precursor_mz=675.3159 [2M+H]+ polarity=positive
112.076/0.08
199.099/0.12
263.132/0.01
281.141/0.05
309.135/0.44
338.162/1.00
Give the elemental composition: C18H19N5O2. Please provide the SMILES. Cc1cc(NC(=O)C2(C)CCC(=O)NC2)nn1-c1cccc(C#N)c1. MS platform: Bruker timsTOF Pro 2. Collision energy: 20/40/60 eV combined. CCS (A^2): 242.0.
